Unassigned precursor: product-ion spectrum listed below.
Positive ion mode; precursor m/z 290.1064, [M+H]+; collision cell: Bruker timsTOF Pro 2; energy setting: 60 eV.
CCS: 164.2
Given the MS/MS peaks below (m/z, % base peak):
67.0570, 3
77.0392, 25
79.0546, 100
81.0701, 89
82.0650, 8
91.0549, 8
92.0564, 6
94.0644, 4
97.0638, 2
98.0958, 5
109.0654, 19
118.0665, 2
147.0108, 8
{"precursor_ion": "C12H20NO5S+", "fragments": "147.0108 C5H7O3S+; 109.0654 C7H9O+; 98.0958 C6H12N+; 91.0549 C7H7+; 82.0650 C5H8N+; 81.0701 C6H9+; 79.0546 C6H7+; 77.0392 C6H5+", "formula": "C12H19NO5S", "rdbe": "4", "smiles": "O=C(O)C(CNC(=O)C1CCCS1(=O)=O)CC1CC1"}
